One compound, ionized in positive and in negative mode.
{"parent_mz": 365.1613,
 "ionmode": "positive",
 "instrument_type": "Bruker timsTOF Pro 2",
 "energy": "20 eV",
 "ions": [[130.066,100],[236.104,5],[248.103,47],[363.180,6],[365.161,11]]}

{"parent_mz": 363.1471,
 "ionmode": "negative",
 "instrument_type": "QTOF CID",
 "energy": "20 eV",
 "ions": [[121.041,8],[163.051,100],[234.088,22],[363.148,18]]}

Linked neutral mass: 364.1540 from 365.1613 as [M+H]+, 364.1544 from 363.1471 as [M-H]-
formula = C20H20N4O3
fragments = from the [M-H]- precursor, 234.088 C11H12N3O3-; 163.051 C8H7N2O2-; 121.041 C6H5N2O-
smiles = CCN(Cc1ccc2[nH]ccc2c1)C(=O)Nc1ccc2c(c1)NC(=O)CO2
name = 3-ethyl-3-[(1H-indol-5-yl)methyl]-1-(3-oxo-3,4-dihydro-2H-1,4-benzoxazin-6-yl)urea
